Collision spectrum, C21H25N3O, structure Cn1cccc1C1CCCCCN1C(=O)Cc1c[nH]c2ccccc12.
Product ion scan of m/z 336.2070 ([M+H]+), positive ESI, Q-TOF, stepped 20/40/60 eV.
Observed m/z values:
- 77.039 : 39
- 81.070 : 60
- 84.081 : 65
- 94.066 : 290
- 98.097 : 181
- 103.055 : 46
- 108.081 : 183
- 120.081 : 46
- 130.066 : 882
- 162.128 : 1000
- 255.149 : 95
- 336.206 : 70
Collision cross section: 174.9
